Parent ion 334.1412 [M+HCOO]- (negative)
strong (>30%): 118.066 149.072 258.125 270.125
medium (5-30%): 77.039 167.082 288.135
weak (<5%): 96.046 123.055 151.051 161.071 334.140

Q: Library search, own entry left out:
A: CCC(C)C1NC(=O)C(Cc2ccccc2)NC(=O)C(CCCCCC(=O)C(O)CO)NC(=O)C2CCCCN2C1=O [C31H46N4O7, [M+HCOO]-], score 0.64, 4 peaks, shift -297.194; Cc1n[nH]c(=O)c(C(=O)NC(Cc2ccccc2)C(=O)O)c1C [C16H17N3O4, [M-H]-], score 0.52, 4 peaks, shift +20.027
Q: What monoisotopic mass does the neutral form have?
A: 289.1426
Q: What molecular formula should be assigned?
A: C15H19N3O3
Q: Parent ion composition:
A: C16H20N3O5-
Q: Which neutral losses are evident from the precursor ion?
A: CH2O2 (formic acid from the adduct) to 288.135
Q: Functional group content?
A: alcohol; urea; benzene ring
Q: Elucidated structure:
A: Cc1noc(C)c1CNC(=O)NC(CO)c1ccccc1
Q: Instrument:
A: Bruker timsTOF Pro 2
Q: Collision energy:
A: 20/40/60 eV combined
Q: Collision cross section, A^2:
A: 179.7
